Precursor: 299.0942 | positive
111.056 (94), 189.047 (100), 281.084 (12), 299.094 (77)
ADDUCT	[M+H]+
CANDIDATE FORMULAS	C15H11FN4O2 (+1.1 ppm), C9H17Cl2FN6 (-2.2 ppm), C18H10N4O (+4.9 ppm), C12H17F3O3S (+6.3 ppm), C10H20ClN2O4P (+6.7 ppm); 44 CHNOPSFCl formulas within 10 ppm
FORMULA	C15H11FN4O2
PRECURSOR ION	C15H12FN4O2+
NEUTRAL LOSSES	H2O (water) to 281.084
RDBE	12
GROUPS	amide, benzene ring, pyridine, pyrazole, aryl fluoride
SMILES	N(C(=O)c1c[nH]nc1-c1ccccc1F)c1ncccc1O
INSTRUMENT	Bruker timsTOF Pro 2
COLLISION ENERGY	20 eV
CCS	163.1
